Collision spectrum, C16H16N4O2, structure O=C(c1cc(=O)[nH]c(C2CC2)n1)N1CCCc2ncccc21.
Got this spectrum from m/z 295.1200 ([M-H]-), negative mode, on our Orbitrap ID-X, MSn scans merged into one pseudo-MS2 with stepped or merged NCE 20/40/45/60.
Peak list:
+++ (30-100%): m/z 295.1200 [C16H15N4O2-] 135.0564 [C7H7N2O-]
++ (5-30%): m/z 267.1250 [C15H15N4O-] 66.0347 [C4H4N-] 173.0719 65.9981 200.0829 [C11H10N3O-] 41.9982 [CNO-]
